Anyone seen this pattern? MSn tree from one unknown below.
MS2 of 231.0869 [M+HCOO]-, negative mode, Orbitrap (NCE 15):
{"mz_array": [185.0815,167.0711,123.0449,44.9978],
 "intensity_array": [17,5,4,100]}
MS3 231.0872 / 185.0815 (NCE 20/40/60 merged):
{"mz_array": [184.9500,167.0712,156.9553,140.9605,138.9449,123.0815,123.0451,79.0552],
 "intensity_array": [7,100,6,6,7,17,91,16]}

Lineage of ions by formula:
C10H15O6-, minus CH2O2 gives C9H13O4-
formula	C9H14O4
np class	Polyketides > Linear polyketides > Acetogenins
smiles	CC(O)CC1=CC(C(C)O)OC1=O
